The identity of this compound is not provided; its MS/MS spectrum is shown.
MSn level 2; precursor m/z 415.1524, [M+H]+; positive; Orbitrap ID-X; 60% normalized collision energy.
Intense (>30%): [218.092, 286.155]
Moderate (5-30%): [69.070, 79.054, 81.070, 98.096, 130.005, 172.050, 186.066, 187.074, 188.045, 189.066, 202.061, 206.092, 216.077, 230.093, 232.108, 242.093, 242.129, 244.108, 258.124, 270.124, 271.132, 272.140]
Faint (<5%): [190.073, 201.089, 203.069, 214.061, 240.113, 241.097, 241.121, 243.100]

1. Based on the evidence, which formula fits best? C21H23ClN4O3
2. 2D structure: COc1cc2ncnc(N3CCC(COc4ccncc4Cl)CC3)c2cc1OC
3. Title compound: 4-(4-{[(3-chloropyridin-4-yl)oxy]methyl}piperidin-1-yl)-6,7-dimethoxyquinazoline
